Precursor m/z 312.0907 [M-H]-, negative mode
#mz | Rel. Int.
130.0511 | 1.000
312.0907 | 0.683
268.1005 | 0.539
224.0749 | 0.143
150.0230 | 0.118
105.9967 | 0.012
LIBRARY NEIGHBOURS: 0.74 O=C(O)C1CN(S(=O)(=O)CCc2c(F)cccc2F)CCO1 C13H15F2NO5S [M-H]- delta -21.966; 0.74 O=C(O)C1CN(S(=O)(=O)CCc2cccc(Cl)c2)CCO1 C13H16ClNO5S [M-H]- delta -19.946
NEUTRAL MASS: 313.0984
CANDIDATE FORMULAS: C14H19NO5S (-1.3 ppm), C9H20ClN5O3S (+1.4 ppm), C7H16F5N5OS (-5.1 ppm), C16H21Cl2NO (-6.5 ppm); 45 CHNOPSFCl formulas within 10 ppm
FORMULA: C14H19NO5S
FRAGMENTS: 268.1005 C13H18NO3S-; 224.0749 C11H14NO2S-; 150.0230 C4H8NO3S-; 130.0511 C5H8NO3-
SMILES: Cc1cccc(C)c1CS(=O)(=O)N1CCOC(C(=O)O)C1
INSTRUMENT: Bruker timsTOF Pro 2
COLLISION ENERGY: 20 eV
CCS: 179.4
